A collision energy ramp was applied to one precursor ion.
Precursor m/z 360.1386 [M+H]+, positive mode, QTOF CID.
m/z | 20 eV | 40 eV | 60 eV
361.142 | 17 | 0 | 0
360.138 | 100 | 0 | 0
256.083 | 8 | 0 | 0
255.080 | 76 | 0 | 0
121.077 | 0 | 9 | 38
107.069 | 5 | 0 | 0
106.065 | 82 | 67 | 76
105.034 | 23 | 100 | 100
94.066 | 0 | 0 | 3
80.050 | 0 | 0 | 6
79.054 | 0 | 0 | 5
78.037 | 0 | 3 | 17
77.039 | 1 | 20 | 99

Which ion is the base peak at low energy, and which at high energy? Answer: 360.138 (C18H22N3O3S+) and 105.034 (C7H5O+), respectively.
Fragment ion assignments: 255.080 C11H15N2O3S+, 121.077 C7H9N2+, 106.065 C7H8N+, 105.034 C7H5O+, 78.037 C2H8NS+, 77.039 C6H5+. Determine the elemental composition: C18H21N3O3S. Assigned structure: CC(c1cccnc1)N(C)S(=O)(=O)C1CN(C(=O)c2ccccc2)C1. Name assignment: 1-benzoyl-N-methyl-N-[1-(pyridin-3-yl)ethyl]azetidine-3-sulfonamide.
